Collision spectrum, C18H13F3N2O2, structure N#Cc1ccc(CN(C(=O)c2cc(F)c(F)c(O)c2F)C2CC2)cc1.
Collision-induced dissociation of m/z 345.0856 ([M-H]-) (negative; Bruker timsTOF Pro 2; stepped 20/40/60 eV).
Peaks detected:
97.998 5
118.004 6 C5HF3-
125.992 5
132.026 3
139.000 4 C7HF2O-
145.999 30 C6HF3O-
161.029 9
194.041 3
208.022 3 C10H4F2NO2-
209.030 4
325.080 8 C18H11F2N2O2-
345.086 100 C18H12F3N2O2-
